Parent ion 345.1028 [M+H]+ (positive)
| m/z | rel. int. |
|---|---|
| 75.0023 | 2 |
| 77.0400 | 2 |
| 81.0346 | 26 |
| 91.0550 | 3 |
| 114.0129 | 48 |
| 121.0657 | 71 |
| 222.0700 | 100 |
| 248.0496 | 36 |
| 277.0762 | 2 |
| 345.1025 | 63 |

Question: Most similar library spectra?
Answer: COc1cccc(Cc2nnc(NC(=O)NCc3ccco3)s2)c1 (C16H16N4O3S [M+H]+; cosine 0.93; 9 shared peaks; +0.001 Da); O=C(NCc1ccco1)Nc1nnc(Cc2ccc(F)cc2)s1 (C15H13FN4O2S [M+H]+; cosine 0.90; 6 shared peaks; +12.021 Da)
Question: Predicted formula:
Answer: C16H16N4O3S
Question: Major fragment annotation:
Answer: 248.0496 C11H10N3O2S+, 222.0700 C10H12N3OS+, 121.0657 C8H9O+, 114.0129 C3H4N3S+, 91.0550 C7H7+, 81.0346 C5H5O+
Question: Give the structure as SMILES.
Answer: COc1ccc(Cc2nnc(NC(=O)NCc3ccco3)s2)cc1
Question: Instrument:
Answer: Bruker timsTOF Pro 2
Question: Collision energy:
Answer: stepped 20/40/60 eV
Question: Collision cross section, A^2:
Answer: 184.8
